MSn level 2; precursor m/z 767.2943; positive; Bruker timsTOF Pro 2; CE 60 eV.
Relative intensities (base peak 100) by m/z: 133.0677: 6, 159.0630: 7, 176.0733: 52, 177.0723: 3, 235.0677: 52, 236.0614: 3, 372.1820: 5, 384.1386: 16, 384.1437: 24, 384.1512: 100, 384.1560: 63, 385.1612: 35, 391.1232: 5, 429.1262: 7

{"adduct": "[2M+H]+", "formula": "C21H19F2N3O2", "smiles": "Cc1nn(-c2ccc(F)cc2F)c(C)c1C(=O)N1CCc2ccc(O)cc2C1"}
